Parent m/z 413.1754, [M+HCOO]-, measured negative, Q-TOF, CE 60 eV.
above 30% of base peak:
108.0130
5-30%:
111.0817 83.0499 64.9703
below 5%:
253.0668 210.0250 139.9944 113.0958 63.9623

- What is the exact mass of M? 368.1770
- Which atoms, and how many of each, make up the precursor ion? C19H29N2O6S-
- Which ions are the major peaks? 111.0817 C7H11O-, 108.0130 C2H6NO2S-, 64.9703 HO2S-
- Note: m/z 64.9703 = HO2S-
- Fragment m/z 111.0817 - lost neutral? C12H18N2O5S
- Elemental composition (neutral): C18H28N2O4S
- RDBE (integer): 6
- Annotated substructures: amide, sulfonamide, benzene ring
- Structure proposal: CN(C)S(=O)(=O)c1cccc(C(=O)NCCOC2CCCCCC2)c1
- What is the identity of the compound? N-[2-(cycloheptyloxy)ethyl]-3-(dimethylsulfamoyl)benzamide
